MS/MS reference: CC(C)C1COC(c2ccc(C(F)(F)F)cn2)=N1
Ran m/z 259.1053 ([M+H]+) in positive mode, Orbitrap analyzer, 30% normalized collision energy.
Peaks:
[41.0386, 5]
[45.0335, 18]
[69.0697, 72]
[87.0803, 3]
[164.0317, 4]
[173.0321, 100]
[191.0426, 10]
[192.0266, 9]
[203.0427, 5]
[217.0584, 4]
[259.1051, 65]
